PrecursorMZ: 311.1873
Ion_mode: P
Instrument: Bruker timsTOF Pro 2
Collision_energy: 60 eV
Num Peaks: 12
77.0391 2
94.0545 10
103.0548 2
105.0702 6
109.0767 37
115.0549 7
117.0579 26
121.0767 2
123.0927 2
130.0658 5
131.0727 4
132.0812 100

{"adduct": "[M+H]+", "neutral_mass": "310.1794", "formula": "C18H22N4O", "smiles": "CC(C(=O)N1CCc2ccccc21)N1CCc2c(ncn2C)C1"}
